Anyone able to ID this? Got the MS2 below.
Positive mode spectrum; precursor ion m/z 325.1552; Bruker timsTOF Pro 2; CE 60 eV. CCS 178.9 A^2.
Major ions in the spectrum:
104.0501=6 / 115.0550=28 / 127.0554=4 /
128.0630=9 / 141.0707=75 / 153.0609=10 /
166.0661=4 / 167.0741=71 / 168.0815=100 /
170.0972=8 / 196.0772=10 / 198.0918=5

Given [M+H]+, one obtains M = 325.1552 - 1.0073 = 324.1479 Da.
Formula: C19H20N2O3, +1.6 ppm, RDBE 11 (one of 42 candidates at 10 ppm).
Fragment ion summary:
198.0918 C13H12NO+, loss of C6H9NO2
196.0772 C13H10NO+, loss of C6H11NO2
170.0972 C12H12N+, loss of C7H9NO3
168.0815 C12H10N+, loss of C7H11NO3
167.0741 C12H9N+, loss of C7H12NO3
166.0661 C12H8N+, loss of C7H13NO3
104.0501 C7H6N+, loss of C12H15NO3
Output: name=1-(2-methyl-6-phenylpyridine-3-carbonyl)piperidine-3-carboxylic acid; formula=C19H20N2O3; smiles=C1CC(C(=O)O)CN(C(=O)c2ccc(-c3ccccc3)nc2C)C1
